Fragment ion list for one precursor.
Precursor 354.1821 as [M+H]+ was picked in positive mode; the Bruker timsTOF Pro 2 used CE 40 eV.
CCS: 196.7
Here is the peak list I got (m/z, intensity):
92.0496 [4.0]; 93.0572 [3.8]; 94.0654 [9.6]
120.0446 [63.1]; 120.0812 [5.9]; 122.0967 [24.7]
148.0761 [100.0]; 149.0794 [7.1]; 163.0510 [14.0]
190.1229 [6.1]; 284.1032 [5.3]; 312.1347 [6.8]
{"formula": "C20H23N3O3", "smiles": "CCN(c1ccc(C(=O)Nc2ccc3c(c2)oc(=O)n3C)cc1)C(C)C"}
